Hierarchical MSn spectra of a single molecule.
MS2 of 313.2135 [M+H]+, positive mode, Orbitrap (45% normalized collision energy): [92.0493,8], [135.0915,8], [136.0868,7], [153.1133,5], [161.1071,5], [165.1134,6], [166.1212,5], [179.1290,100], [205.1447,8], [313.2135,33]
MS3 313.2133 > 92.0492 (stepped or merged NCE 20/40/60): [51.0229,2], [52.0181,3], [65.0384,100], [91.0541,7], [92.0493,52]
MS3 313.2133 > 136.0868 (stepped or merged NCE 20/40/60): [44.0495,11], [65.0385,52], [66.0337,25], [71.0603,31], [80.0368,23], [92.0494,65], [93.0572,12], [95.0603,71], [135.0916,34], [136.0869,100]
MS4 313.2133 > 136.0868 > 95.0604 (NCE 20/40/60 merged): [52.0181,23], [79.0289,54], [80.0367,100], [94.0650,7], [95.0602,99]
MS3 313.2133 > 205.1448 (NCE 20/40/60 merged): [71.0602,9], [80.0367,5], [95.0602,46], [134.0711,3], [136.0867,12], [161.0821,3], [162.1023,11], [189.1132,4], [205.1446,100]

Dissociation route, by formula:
C17H25N6+ -(C11H19N5)-> C6H6N+
C17H25N6+ -(C10H15N3)-> C7H10N3+ -(C2H3N)-> C5H7N2+
C17H25N6+ -(C6H8N2)-> C11H17N4+
{"formula": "C17H24N6", "smiles": "Cc1cc(N2CCN(Cc3ccncc3)CC2)nc(N(C)C)n1"}
